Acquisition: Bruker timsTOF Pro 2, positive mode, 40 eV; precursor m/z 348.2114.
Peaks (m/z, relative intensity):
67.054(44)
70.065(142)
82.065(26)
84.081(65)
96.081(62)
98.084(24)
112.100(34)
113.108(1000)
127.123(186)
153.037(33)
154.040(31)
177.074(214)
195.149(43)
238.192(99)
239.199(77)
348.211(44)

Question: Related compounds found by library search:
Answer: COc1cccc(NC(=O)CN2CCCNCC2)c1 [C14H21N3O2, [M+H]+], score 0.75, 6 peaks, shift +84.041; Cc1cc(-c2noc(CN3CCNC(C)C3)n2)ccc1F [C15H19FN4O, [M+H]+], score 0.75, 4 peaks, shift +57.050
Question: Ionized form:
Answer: [M+H]+
Question: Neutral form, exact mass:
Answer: 347.2031
Question: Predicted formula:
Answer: C19H29N3OS
Question: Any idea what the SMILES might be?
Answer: CN1CCN(C)C(CNC(=O)C2(Sc3ccccc3)CCCC2)C1
